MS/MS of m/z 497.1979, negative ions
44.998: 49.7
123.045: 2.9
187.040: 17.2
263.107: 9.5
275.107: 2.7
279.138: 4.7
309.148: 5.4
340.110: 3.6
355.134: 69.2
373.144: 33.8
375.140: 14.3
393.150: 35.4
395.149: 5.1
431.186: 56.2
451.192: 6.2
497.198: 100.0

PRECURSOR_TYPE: [M+HCOO]-
Formulas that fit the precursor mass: C19H37Cl2F3N2S (-2.1 ppm), C24H30F2O6 (-3.0 ppm), C22H39Cl2O3P (-3.7 ppm), C19H28N6O7 (-5.0 ppm); 99 CHNOPSFCl formulas within 5 ppm
Proposed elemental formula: C24H30F2O6
Which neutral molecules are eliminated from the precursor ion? CH2O2 (formic acid from the adduct) to 451.192
What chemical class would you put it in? Hydroxysteroids
Annotated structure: CC1(C)OC2CC3C4CC(F)C5=CC(=O)C=CC5(C)C4(F)C(O)CC3(C)C2(C(=O)CO)O1
What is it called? Fluocinolone acetonide
Which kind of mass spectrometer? Orbitrap ID-X
Which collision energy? merged NCE 20/30/60
